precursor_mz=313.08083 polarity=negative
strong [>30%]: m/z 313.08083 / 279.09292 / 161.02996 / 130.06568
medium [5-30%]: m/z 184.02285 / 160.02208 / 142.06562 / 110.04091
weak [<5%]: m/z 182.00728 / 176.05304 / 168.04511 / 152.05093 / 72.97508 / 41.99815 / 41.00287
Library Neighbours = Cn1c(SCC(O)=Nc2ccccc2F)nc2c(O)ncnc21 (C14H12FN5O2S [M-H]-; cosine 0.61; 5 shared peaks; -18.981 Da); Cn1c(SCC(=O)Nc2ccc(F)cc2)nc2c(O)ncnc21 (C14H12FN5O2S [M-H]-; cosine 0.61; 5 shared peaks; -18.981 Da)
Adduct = [M-H]-
Neutral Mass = 314.0889
Candidate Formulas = C7H13F3N8OS (-1.3 ppm), C9H11FN8O4 (-2.0 ppm), C13H24Cl2O2S (+2.2 ppm), C17H15FN2OS (-2.6 ppm); 36 CHNOPSFCl formulas within 5 ppm
Formula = C17H15FN2OS
Precursor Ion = C17H14FN2OS-
Smiles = Cc1[nH]c2ccccc2c1SCC(=O)Nc1ccc(F)cc1
Instrument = Orbitrap ID-X
Collision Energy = NCE 20/30/60 merged
